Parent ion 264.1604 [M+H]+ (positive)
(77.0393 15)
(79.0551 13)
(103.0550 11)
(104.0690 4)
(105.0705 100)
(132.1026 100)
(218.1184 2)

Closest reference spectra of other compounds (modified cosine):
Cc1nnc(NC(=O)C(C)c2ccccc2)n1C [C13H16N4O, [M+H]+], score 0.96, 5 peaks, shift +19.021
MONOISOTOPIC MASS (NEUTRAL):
263.1521
Possible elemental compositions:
C8H21N7OS (+1.1 ppm), C15H21NO3 (+3.7 ppm), C13H23F2NS (+4.5 ppm), C13H18FN5 (-5.7 ppm), C9H22N5O2P (+7.6 ppm); 9 CHNOPSFCl formulas within 10 ppm
Best-fit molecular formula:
C15H21NO3
Which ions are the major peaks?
132.1026 C6H14NO2+; 105.0705 C8H9+; 103.0550 C8H7+; 79.0551 C6H7+; 77.0393 C6H5+
Structure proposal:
CCOC(=O)CN(CC)C(=O)Cc1ccc(C)cc1
Instrument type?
Bruker timsTOF Pro 2
Energy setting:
stepped 20/40/60 eV
CCS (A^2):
164.3
